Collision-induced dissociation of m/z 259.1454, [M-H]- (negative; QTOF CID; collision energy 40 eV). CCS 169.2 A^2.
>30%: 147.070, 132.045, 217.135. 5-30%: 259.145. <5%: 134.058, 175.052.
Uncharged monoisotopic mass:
260.1525
Peak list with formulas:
217.135 C13H17N2O-, 175.052 C9H7N2O2-, 147.070 C9H9NO-, 132.045 C8H6NO-
Q: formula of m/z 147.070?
C9H9NO-
What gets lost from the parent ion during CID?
C2H2O (ketene) to 217.135
Which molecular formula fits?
C15H20N2O2
Index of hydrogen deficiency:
7
Any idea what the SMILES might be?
CC(=O)Nc1ccc(CC(=O)NC2CCCC2)cc1
